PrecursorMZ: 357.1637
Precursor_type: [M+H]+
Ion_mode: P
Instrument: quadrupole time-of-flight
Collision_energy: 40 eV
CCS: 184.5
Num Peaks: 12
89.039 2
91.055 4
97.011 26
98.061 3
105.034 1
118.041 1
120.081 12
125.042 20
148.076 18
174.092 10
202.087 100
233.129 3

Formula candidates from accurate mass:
C20H24N2O2S (+1.6 ppm), C13H27ClFN4O2P (+5.6 ppm), C17H28N2O2S2 (-7.9 ppm); 72 CHNOPSFCl formulas within 10 ppm
What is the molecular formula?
C20H24N2O2S
2D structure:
CC(Cc1ccsc1)N(C)C(=O)c1ccc(CN2CCCC2=O)cc1
